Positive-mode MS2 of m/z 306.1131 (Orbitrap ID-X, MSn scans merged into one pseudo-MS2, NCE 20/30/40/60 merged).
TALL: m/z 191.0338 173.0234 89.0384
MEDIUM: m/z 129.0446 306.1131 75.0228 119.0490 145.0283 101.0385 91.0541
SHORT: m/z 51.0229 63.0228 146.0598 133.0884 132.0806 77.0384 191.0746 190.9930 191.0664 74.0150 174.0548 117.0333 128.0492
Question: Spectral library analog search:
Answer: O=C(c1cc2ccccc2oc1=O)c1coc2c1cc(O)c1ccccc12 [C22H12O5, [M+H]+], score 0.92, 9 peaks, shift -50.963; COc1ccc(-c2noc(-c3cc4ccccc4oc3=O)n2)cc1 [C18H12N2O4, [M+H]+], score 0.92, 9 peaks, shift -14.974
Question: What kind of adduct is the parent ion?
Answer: [M+H]+
Question: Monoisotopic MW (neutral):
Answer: 305.1052
Question: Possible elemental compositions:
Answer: C19H15NO3 (+2.1 ppm), C11H16F5NO3 (+2.6 ppm), C7H15F4N7S (+4.1 ppm), C9H21F2N3O2S2 (+4.9 ppm); 23 CHNOPSFCl formulas within 5 ppm
Question: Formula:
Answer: C19H15NO3
Question: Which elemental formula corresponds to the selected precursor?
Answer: C19H16NO3+
Question: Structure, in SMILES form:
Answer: O=C(c1cc2ccccc2c(=O)o1)N1CCCc2ccccc21
Question: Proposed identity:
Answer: 3-(3,4-dihydroquinolin-1(2H)-ylcarbonyl)-1H-isochromen-1-one
